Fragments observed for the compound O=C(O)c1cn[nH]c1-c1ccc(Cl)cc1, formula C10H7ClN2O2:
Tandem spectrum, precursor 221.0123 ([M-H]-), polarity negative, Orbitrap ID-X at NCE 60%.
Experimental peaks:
# dominant (above 30% of base peak)
177.0221
# intermediate (5-30%)
149.0159, 141.0455, 40.0188
# minor (below 5%)
114.0346, 65.0140
